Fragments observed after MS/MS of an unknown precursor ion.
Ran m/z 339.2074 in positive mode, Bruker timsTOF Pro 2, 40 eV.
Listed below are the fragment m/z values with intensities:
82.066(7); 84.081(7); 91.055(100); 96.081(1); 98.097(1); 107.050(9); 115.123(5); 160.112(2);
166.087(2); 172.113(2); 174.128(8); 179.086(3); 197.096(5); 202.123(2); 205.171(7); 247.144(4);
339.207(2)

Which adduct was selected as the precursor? [M+H]+
Which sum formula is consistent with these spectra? C21H26N2O2
Present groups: amide; phenol; tertiary amine; benzene ring; pyrrolidine
SMILES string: C(C1CCN(Cc2ccccc2)C1)N(C)C(=O)Cc1cccc(O)c1
